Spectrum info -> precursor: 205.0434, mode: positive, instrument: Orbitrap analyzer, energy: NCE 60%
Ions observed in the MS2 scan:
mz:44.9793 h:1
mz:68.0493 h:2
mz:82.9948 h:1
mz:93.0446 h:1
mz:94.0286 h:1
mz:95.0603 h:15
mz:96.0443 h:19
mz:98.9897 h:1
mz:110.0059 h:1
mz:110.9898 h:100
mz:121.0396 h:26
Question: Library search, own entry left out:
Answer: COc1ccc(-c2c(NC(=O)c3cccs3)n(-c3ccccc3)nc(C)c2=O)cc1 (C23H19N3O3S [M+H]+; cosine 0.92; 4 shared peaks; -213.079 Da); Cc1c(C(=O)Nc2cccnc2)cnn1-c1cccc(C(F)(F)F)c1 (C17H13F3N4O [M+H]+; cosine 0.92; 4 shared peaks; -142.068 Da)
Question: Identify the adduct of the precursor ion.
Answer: [M+H]+
Question: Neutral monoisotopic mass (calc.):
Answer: 204.0357
Question: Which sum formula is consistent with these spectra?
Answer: C10H8N2OS
Question: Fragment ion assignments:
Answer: 121.0396 C6H5N2O+; 110.9898 C5H3OS+; 95.0603 C5H7N2+
Question: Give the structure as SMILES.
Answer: O=C(Nc1cccnc1)c1cccs1
